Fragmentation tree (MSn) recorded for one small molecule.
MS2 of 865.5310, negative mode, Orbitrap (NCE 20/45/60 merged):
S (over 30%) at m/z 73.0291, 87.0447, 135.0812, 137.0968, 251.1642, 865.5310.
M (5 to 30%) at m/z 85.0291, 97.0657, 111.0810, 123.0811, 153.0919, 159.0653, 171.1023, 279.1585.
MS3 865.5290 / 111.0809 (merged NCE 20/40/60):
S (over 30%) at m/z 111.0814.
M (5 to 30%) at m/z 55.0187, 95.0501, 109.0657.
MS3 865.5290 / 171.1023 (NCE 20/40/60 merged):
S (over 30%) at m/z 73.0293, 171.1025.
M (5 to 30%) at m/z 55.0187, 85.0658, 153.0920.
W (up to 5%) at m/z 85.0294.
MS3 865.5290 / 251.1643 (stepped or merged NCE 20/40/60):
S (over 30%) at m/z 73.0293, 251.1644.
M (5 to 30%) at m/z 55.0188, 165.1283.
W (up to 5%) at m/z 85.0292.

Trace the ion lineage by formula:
C47H77O14-, minus C40H66O13 gives C7H11O-
C47H77O14-, minus C38H62O11 gives C9H15O3-
C47H77O14-, minus C32H54O11 gives C15H23O3-
adduct: [M-H]-
formula: C47H78O14
np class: Polyketides / Polyethers
smiles: COC1CCC(OC2CC(C3(C)CCC4(CC(O)C(C)C(C(C)C=C(C)C(=O)C(C)CC(C)C(=O)O)O4)O3)OC3(OC(C4OC(O)(CO)C(C)CC4C)CC3C)C2C)OC1C
name: Dianemycin
reported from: Streptomyces bingchenggensis, Streptomyces nanchangensis and 1 more
